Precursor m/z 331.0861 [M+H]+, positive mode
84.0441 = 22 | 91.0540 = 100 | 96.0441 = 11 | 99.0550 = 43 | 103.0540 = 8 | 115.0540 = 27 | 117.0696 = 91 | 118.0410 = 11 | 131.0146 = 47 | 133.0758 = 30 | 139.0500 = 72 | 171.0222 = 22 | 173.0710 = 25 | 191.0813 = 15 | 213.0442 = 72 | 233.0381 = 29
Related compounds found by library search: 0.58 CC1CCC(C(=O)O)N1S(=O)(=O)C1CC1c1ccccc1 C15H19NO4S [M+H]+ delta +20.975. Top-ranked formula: C15H14N4O3S. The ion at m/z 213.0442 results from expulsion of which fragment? C8H6O. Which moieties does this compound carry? amide, thioether, benzene ring. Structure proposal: Cc1cc(NC(=O)CSc2nnc(Cc3ccccc3)o2)no1. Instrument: Orbitrap ID-X. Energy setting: 30% (normalized).
